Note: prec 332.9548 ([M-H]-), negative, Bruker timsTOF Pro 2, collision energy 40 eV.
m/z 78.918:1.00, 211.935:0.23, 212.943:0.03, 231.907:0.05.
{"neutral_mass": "333.9623", "formula": "C10H11BrN2O4S", "fragments": "231.907 C6H3BrNO2S-; 211.935 C7H3BrNO2-; 78.918 Br-", "rdbe": "6", "smiles": "O=C(O)c1cc(Br)cc(NS(=O)(=O)N2CCC2)c1"}
